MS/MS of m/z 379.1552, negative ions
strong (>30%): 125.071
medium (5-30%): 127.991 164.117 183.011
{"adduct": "[M-H]-", "candidate_formulas": "C10H23F3N6O6 (-1.7 ppm), C18H25ClN4O3 (+2.5 ppm), C17H33O3PS2 (+4.2 ppm), C12H25F4N4O3P (+6.4 ppm); 99 CHNOPSFCl formulas within 10 ppm", "formula": "C18H25ClN4O3", "precursor_ion": "C18H24ClN4O3-", "fragments": "127.991 C5H3ClNO-, 125.071 C6H9N2O-", "smiles": "CC(C)Oc1ncc(C(=O)NC(C)(C)c2noc(C(C)(C)C)n2)cc1Cl", "name": "N-[2-(5-tert-butyl-1,2,4-oxadiazol-3-yl)propan-2-yl]-5-chloro-6-(propan-2-yloxy)pyridine-3-carboxamide", "instrument": "Bruker timsTOF Pro 2", "collision_energy": "60 eV", "ccs": "203.8"}
